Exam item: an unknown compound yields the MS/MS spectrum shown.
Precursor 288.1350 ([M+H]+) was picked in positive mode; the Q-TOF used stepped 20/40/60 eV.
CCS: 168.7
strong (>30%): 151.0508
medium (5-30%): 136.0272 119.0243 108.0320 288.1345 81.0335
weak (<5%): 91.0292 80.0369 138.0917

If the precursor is [M+H]+, then M = 288.1350 - 1.0073 = 287.1277 Da.
10 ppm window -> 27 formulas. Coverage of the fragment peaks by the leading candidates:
C12H18FN3O4 -1.4 ppm, 90%
C15H17N3O3 +2.5 ppm, 100%
C9H18N7O2P +6.1 ppm, 100%
C8H14FN9O2 +7.9 ppm, 100%
Result: C15H17N3O3 (+2.5 ppm, RDBE 9). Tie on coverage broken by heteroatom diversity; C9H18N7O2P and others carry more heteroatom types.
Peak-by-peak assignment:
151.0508 C7H7N2O2+, loss of C8H11NO
138.0917 C8H12NO+, loss of C7H6N2O2
136.0272 C6H4N2O2+, loss of C9H14NO
119.0243 C6H3N2O+, loss of C9H15NO2
108.0320 C5H4N2O+, loss of C10H14NO2
91.0292 C5H3N2+, loss of C10H15NO3
81.0335 C5H5O+, loss of C10H13N3O2
80.0369 C4H4N2+, loss of C11H14NO3
Fragment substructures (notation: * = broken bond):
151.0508 *C(=O)Nc1ccc(OC)nc1
138.0917 *N(Cc1ccco1)C1CC1
136.0272 *Oc1ccc(NC(*)=O)cn1
119.0243 *C(=O)Nc1ccc(*)nc1
Solution: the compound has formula C15H17N3O3 and SMILES C(c1ccco1)N(C(=O)Nc1ccc(OC)nc1)C1CC1.
